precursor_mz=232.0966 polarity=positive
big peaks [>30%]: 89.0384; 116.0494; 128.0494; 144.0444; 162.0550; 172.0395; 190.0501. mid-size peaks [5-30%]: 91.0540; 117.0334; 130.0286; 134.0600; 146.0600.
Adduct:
[M+H]+
What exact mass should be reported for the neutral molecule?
231.0895
Formula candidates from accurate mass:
C11H15F2NS (0.0 ppm), C13H13NO3 (-1.0 ppm), C8H14ClN5O (+2.8 ppm), C6H13N7OS (-3.9 ppm), C8H16F3NOS (-5.0 ppm); 8 CHNOPSFCl formulas within 5 ppm
Which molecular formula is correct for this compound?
C13H13NO3
What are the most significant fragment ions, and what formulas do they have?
172.0395 C10H6NO2+, 162.0550 C9H8NO2+, 144.0444 C9H6NO+, 128.0494 C9H6N+, 116.0494 C8H6N+
How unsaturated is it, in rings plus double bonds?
8
What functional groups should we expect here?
carboxylic acid; benzene ring; pyridine
Tentative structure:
CC(C)n1cc(C(=O)O)c2ccccc2c1=O
Instrument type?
Orbitrap ID-X
Which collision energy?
NCE 60%
